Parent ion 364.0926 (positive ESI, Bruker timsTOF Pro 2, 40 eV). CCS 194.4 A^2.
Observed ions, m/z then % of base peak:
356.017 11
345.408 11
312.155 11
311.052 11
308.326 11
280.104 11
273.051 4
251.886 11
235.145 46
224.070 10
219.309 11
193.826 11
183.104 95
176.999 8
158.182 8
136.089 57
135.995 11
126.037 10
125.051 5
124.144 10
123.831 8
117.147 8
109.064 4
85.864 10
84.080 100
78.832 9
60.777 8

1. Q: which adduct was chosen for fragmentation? [M+Na]+
2. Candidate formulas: C9H19F4N3O4S (+0.4 ppm), C16H20ClNO5 (+1.1 ppm), C10H15F4N7S (-3.5 ppm), C10H21ClN5O4P (+4.1 ppm); 75 CHNOPSFCl formulas within 10 ppm
3. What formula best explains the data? C16H20ClNO5
4. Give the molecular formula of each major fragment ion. 311.052 C12H15ClNNaO5+, 176.999 C9H4ClNO+, 135.995 C7H3ClN+, 84.080 C5H10N+
5. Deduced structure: CCOc1c(Cl)cc(C(=O)N2CCCCC2C(=O)O)cc1OC
6. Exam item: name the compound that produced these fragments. 1-(3-chloro-4-ethoxy-5-methoxybenzoyl)piperidine-2-carboxylic acid
